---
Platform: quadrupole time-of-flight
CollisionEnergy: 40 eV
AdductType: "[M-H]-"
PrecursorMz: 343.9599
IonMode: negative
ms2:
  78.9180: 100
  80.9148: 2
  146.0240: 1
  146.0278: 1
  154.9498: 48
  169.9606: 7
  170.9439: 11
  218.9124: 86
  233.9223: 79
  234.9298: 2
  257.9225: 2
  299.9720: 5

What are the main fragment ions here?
233.9223 C6H5BrNO2S-; 218.9124 C6H4BrO2S-; 170.9439 C6H4BrO-; 154.9498 C6H4Br-; 78.9180 Br-
Which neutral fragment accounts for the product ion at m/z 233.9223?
C6H6O2
Is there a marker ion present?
78.9180 = bromide
Anyone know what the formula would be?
C12H12BrNO4S
Library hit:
3-bromo-4-[(cyclopent-3-en-1-yl)sulfamoyl]benzoic acid
Annotation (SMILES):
C1=CCC(NS(=O)(=O)c2ccc(C(=O)O)cc2Br)C1
